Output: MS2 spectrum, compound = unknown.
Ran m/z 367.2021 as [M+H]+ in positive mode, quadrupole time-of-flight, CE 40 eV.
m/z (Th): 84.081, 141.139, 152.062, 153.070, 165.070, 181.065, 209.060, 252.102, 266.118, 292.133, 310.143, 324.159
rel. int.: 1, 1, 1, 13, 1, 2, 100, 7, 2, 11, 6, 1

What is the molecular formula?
C22H26N2O3
Substructures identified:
amide; alcohol; tertiary amine; benzene ring; piperazine; furan
Enter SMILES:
Cc1c(C(=O)N2CCN(CC(C)O)C(C)C2)oc2c1ccc1ccccc12
